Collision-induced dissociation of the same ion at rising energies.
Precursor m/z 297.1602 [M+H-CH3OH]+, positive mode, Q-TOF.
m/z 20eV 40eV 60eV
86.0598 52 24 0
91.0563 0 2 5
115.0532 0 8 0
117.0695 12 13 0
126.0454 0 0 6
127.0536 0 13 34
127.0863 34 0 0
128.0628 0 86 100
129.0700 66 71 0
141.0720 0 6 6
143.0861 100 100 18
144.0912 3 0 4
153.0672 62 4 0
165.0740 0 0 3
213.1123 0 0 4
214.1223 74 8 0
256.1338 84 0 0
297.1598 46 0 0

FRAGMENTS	256.1338 C16H18NO2+; 214.1223 C14H16NO+; 153.0672 C7H9N2O2+; 127.0863 C6H11N2O+; 117.0695 C9H9+; 86.0598 C4H8NO+
FORMULA	C19H24N2O3
SMILES	O=C(NC1COc2ccccc2C1)NC1C2CCOC2C12CCC2
